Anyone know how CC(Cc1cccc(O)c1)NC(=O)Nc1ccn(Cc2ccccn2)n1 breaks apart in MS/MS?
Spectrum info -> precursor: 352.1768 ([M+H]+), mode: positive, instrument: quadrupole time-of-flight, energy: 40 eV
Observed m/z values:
peak_mz	abundance %	ion
218.105	7	C10H12N5O+
201.078	88	C10H9N4O+
175.098	21	C9H11N4+
158.072	6	C9H8N3+
135.081	16	C9H11O+
131.061	7	C8H7N2+
107.049	100	C7H7O+
92.049	53	C6H6N+
80.050	3	C5H6N+
77.038	3	C6H5+
